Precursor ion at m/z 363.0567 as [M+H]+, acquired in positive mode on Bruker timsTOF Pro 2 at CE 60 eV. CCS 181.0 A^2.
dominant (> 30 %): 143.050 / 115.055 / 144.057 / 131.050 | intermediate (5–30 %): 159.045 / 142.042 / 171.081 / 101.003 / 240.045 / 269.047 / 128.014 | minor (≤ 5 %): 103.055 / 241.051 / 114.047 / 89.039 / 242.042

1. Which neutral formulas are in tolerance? C17H15ClN2O3S (+0.6 ppm), C10H21Cl2N4O2PS (-1.6 ppm), C15H17ClFO5P (+2.2 ppm); 159 CHNOPSFCl formulas within 10 ppm
2. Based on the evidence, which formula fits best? C17H15ClN2O3S
3. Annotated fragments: 171.081 C12H11O+, 143.050 C10H7O+, 115.055 C9H7+
4. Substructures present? sulfonamide; benzene ring; pyridine; aryl chloride
5. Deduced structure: CCOc1ccc2cc(S(=O)(=O)Nc3ccc(Cl)cn3)ccc2c1
